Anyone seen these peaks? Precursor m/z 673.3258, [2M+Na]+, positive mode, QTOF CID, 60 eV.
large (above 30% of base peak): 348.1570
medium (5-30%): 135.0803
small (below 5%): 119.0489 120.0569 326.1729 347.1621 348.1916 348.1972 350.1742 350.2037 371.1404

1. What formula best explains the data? C20H23NO3
2. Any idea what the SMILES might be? COc1cc2c(cc1OC)CCN(C(=O)c1ccc(C)cc1)CC2
